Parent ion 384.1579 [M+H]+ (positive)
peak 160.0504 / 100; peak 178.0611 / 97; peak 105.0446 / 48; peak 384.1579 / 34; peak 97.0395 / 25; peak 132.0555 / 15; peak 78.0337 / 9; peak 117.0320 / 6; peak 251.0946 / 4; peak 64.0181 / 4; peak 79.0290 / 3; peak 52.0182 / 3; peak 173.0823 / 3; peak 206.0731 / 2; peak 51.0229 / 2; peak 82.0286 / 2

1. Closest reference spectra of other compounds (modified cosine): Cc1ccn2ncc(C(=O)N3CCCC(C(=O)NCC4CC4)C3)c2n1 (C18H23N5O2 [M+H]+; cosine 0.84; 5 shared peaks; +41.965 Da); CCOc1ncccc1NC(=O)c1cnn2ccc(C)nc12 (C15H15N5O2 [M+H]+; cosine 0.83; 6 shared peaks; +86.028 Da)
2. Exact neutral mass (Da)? 383.1513
3. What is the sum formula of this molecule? C20H22ClN5O
4. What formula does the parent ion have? C20H23ClN5O+
5. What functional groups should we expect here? amide, aniline nitrogen, benzene ring, pyrrolidine, pyrazole, pyrimidine, aryl chloride
6. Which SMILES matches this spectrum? Cc1ccc(Cl)cc1N1CCC(CNC(=O)c2c(C)nn3cccnc23)C1
7. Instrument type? Orbitrap ID-X, MSn scans merged into one pseudo-MS2
8. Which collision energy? NCE 20/30/40/60 merged
